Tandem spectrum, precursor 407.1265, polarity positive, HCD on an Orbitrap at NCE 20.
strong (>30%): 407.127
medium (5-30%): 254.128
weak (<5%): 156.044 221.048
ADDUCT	[M+H]+
NEUTRAL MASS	406.1197
CANDIDATE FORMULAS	C11H17F2N10O3P (+0.4 ppm), C13H23N6O5PS (+1.0 ppm), C22H19ClN4O2 (-1.1 ppm), C27H18O4 (-3.2 ppm), C14H17F3N6O5 (-5.0 ppm); 94 CHNOPSFCl formulas within 5 ppm
FORMULA	C22H19ClN4O2
SMILES	N1(Cc2noc3ccc(Cl)cc23)CC(N(C)C(=O)c2ccc3ncccc3c2)C1
